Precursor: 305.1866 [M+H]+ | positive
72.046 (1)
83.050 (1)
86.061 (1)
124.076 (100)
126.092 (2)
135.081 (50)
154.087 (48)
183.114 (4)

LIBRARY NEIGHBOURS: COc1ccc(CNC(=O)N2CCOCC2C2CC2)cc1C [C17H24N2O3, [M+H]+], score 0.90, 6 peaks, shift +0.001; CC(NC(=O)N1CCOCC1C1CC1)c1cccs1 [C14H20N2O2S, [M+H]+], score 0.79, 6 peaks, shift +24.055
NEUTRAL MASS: 304.1787
FORMULA: C17H24N2O3
PRECURSOR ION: C17H25N2O3+
SMILES: COc1ccc(CNC(=O)N2CCOCC2C2CC2)c(C)c1
INSTRUMENT: Bruker timsTOF Pro 2
COLLISION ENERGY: 20 eV
CCS: 173.7
